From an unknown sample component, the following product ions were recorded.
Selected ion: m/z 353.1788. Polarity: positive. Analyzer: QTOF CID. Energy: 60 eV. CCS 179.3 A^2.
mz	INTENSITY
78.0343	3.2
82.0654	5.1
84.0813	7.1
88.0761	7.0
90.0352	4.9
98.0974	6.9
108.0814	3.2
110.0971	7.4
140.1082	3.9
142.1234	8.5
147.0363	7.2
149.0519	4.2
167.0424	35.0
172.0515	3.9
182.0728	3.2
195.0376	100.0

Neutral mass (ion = [M+H]+): 353.1788 - 1.0073 = 352.1715 Da.
formula_candidates=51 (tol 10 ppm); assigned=C17H22F2N4O2; error=+1.3 ppm; rdbe=8
Fragment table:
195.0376 C9H5F2N2O+, loss of C8H18N2O
167.0424 C8H5F2N2+, loss of C9H18N2O2
142.1234 C8H16NO+, loss of C9H7F2N3O
140.1082 C8H14NO+, loss of C9H9F2N3O
110.0971 C7H12N+, loss of C10H11F2N3O2
98.0974 C6H12N+, loss of C11H11F2N3O2
88.0761 C4H10NO+, loss of C13H13F2N3O
84.0813 C5H10N+, loss of C12H13F2N3O2; tetrahydropyridinium (piperidine type)
82.0654 C5H8N+, loss of C12H15F2N3O2
Bond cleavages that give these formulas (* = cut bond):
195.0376 *C(=O)c1c(C(F)F)nc2ccccn12
167.0424 *c1c(C(F)F)nc2ccccn12
142.1234 *C1CCN(CCOC)CC1
140.1082 *C1CCN(CCOC)CC1
In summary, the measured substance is COCCN1CCC(NC(=O)c2c(C(F)F)nc3ccccn23)CC1, of composition C17H22F2N4O2.
